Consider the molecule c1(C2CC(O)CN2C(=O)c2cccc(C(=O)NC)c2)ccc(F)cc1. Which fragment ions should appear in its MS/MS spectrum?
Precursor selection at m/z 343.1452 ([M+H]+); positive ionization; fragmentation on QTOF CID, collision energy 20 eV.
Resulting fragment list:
# m/z (Th), height (%), Ion
162.0552, 100, C9H8NO2+
343.1456, 43, C19H20FN2O3+
325.1320, 20, C19H18FN2O2+
222.0956, 10, 
253.1020, 4, C17H14FO+
221.0891, 2, C11H13N2O3+
